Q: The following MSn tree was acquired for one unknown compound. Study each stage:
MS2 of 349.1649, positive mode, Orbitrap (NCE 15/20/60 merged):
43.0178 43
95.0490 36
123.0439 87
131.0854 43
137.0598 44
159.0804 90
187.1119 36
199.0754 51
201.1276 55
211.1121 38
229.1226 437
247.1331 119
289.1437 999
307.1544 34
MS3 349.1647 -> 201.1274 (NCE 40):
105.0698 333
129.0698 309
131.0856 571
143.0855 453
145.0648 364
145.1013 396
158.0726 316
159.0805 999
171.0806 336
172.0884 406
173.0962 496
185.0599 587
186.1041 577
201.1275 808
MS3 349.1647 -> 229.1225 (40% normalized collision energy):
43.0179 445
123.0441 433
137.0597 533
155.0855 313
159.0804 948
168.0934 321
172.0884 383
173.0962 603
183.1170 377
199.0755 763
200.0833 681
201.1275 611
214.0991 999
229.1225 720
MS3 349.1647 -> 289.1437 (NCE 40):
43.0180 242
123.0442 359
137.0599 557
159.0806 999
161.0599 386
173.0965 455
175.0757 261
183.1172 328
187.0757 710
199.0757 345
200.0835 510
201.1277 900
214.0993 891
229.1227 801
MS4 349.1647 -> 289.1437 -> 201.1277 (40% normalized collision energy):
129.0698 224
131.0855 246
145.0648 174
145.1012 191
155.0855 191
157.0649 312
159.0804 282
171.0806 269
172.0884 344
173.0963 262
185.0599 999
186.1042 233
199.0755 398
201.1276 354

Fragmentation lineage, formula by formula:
C19H25O6+ -(C5H8O5)-> C14H17O+
C19H25O6+ -(C4H8O4)-> C15H17O2+
C19H25O6+ -(C2H4O2)-> C17H21O4+ -(C3H4O3)-> C14H17O+
Adduct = [M+H]+
Formula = C19H24O6
Smiles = CC(=O)OC1CCC(C)C2(C)C(OC(C)=O)c3c(C)coc3C(=O)C12
